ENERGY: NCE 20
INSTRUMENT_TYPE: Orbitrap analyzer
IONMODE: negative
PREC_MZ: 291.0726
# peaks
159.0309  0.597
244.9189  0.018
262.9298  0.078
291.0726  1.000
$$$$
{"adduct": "[M-H]-", "formula": "C12H12N4O5", "neutral_losses": "C5H8O4 (an anhydropentose) to 159.0309", "class": "Nucleosides, nucleotides, and analogues / Pyrrolopyrimidine nucleosides and nucleotides", "name": "Jaspamycin", "smiles": "N#Cc1cn(C2OC(CO)C(O)C2O)c2nc[nH]c(=O)c12"}
